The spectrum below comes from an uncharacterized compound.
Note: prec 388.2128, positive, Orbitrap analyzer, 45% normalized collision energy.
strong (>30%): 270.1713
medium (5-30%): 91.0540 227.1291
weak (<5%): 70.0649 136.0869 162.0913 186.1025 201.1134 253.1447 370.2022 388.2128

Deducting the [M+H]+ adduct from the precursor gives 388.2128 - 1.0073 = 387.2055 Da.
There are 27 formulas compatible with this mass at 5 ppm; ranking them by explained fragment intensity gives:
C23H25N5O -1.0 ppm, 100%
C20H26FN5O2 -4.0 ppm, 100%
C19H30FNO6 -0.5 ppm, 94%
C20H34FNOS2 -2.7 ppm, 94%
Rather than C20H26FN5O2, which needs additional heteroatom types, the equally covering C23H25N5O is selected (-1.0 ppm, RDBE 14).
Product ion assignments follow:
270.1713 C15H20N5+, loss of C8H6O
227.1291 C13H15N4+, loss of C10H11NO
201.1134 C11H13N4+, loss of C12H13NO
186.1025 C11H12N3+, loss of C12H14N2O
91.0540 C7H7+, loss of C16H19N5O; benzyl/tropylium
The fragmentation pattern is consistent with Cc1ccc(Nc2ccc(N3CCN(C(=O)Cc4ccccc4)CC3)nn2)cc1, formula C23H25N5O.
